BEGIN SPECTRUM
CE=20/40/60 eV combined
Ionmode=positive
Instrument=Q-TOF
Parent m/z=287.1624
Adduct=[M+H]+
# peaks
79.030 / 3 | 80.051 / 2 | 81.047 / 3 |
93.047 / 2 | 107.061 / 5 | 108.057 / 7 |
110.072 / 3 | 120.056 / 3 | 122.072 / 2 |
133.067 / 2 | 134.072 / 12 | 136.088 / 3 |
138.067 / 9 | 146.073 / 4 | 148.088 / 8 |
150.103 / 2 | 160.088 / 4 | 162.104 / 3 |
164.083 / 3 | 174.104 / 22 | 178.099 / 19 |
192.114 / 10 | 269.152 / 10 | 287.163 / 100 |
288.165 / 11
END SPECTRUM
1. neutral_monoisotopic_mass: 286.1542
2. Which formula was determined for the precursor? C14H19N6O+
3. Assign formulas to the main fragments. 269.152 C14H17N6+; 192.114 C10H14N3O+; 178.099 C9H12N3O+; 174.104 C10H12N3+; 134.072 C7H8N3+
4. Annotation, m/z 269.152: C14H17N6+
5. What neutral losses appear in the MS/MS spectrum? H2O (water) to 269.152
6. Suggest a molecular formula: C14H18N6O
7. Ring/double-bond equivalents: 9
8. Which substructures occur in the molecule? aniline nitrogen
9. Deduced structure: c1cnc(NCC2CCC(c3nc(C4CC4)n[nH]3)O2)cn1
10. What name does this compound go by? N-{[(2R,5S)-5-(3-cyclopropyl-1H-1,2,4-triazol-5-yl)oxolan-2-yl]methyl}pyrazin-2-amine
